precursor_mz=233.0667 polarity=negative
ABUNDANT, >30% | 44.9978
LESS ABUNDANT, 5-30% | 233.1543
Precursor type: [M+HCOO]-
Based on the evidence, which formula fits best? C8H12O5
Molecular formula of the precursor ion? C9H13O7-
Q: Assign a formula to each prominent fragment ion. 44.9978 CHO2-
Assigned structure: COC(=O)C1=CC(O)C(O)C(O)C1
Title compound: Methyl Shikimate
Instrument: Orbitrap ID-X
CE: 20% (normalized)
